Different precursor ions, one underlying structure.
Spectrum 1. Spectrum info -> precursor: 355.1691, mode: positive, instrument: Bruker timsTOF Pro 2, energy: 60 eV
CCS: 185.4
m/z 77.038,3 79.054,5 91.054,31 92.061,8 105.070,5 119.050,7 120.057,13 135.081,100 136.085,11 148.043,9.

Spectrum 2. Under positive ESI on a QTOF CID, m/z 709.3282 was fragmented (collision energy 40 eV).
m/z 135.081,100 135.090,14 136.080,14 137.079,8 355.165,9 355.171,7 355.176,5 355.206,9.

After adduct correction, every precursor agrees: 354.1618 from 355.1691 as [M+H]+, 354.1605 from 709.3282 as [2M+H]+.
Deduce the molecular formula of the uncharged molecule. C17H26N2O4S. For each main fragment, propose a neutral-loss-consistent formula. from the [2M+H]+ precursor, 136.080 C5H14NOS+, 135.090 C8H11N2+, 135.081 C9H11O+. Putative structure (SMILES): COc1ccc(CN(C)C(=O)CC2CS(=O)(=O)CCN2C)cc1C.
